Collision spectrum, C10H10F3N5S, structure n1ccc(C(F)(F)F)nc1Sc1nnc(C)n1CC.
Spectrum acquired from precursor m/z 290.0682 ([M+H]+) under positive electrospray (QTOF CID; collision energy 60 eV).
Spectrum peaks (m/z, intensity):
147.017 100
133.051 93
163.036 92
136.025 77
115.010 60
94.040 55
115.021 48
203.054 47
183.048 41
142.022 41
111.001 41
90.015 37
Collision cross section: 154.0
